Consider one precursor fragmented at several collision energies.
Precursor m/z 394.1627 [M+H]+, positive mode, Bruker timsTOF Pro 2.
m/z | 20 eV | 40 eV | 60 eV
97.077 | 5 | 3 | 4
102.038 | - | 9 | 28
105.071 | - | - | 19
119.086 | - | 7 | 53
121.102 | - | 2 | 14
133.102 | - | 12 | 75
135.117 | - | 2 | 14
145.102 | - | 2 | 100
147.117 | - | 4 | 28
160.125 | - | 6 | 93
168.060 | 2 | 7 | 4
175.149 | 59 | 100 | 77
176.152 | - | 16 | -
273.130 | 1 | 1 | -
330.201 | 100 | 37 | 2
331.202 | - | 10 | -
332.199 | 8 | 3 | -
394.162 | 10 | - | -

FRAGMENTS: 175.149 C13H19+; 160.125 C12H16+; 147.117 C11H15+; 145.102 C11H13+; 121.102 C9H13+; 119.086 C9H11+; 105.071 C8H9+
FORMULA: C19H27N3O2S2
SMILES: c1(S(=O)(=O)Cc2c(C)cc(C(C)(C)C)cc2C)nnc(N2CCCC2)s1
NAME: 2-[(4-tert-butyl-2,6-dimethylphenyl)methanesulfonyl]-5-(pyrrolidin-1-yl)-1,3,4-thiadiazole
